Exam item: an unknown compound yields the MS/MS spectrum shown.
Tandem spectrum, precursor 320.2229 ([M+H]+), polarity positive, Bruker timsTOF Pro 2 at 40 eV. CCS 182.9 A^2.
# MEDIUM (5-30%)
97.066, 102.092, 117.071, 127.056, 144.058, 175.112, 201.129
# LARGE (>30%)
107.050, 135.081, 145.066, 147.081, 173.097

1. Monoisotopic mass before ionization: 319.2147
2. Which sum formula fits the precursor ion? C19H30NO3+
3. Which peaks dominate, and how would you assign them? 201.129 C14H17O+, 173.097 C12H13O+, 147.081 C10H11O+, 145.066 C10H9O+, 135.081 C9H11O+, 107.050 C7H7O+, 102.092 C5H12NO+, 97.066 C6H9O+
4. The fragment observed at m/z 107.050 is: C7H7O+
5. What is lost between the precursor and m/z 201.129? C5H13NO2
6. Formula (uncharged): C19H29NO3
7. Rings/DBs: 6
8. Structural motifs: amide; benzene ring
9. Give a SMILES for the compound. CCOc1ccc(C2(CNC(=O)CC(C)C)CCOCC2)cc1
10. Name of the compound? N-{[4-(4-ethoxyphenyl)oxan-4-yl]methyl}-3-methylbutanamide
